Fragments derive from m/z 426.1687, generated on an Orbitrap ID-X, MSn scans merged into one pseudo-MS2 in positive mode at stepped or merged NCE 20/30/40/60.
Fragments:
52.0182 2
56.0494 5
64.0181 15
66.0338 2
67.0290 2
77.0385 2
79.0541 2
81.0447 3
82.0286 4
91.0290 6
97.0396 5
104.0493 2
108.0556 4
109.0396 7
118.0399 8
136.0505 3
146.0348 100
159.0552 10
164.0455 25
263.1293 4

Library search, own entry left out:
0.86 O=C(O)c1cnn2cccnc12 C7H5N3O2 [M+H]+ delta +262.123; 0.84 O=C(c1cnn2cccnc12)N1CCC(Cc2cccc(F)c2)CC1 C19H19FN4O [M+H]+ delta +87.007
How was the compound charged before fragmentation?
[M+H]+
Possible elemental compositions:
C22H32ClNOS2 (+0.1 ppm), C20H20FN7O3 (+0.6 ppm), C25H25F2NOS (-2.5 ppm), C23H19N7O2 (+3.3 ppm); 79 CHNOPSFCl formulas within 5 ppm
Molecular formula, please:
C23H19N7O2
Annotated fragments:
159.0552 C9H7N2O+; 146.0348 C7H4N3O+; 118.0399 C6H4N3+
Top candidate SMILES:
Cc1cc(NC(=O)c2nn(C)c3ccccc23)ccc1NC(=O)c1cnn2cccnc12
